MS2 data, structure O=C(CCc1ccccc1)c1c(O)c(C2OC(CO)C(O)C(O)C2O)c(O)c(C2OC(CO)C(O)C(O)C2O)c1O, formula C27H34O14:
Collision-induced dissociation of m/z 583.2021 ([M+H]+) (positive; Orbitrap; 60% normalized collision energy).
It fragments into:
m/z, интенсивность, отнесение
85.028, 6, C4H5O2+
91.054, 100, C7H7+
105.070, 83, C8H9+
115.054, 11, C9H7+
121.028, 5, 
151.039, 8, 
157.065, 9, 
163.039, 10, 
187.039, 5, 
205.049, 9, 
217.049, 8, 
249.091, 6, C17H13O2+
265.086, 6, C17H13O3+
277.086, 7, C18H13O3+
291.102, 5, 
331.097, 5, 
